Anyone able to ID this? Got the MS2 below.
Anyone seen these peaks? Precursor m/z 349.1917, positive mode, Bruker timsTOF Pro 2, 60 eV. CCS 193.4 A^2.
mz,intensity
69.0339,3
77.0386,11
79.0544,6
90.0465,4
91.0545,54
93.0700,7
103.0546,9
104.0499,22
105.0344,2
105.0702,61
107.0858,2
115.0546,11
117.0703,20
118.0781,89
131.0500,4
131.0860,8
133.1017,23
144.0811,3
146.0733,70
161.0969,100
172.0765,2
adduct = [M+H]+
neutral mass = 348.1838
precursor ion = C22H25N2O2+
diagnostic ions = 77.0386 = phenyl
formula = C22H24N2O2
rdbe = 12
groups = amide, benzene ring
smiles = CC(C)(C)c1ccc(C(=O)NCCc2coc(-c3ccccc3)n2)cc1
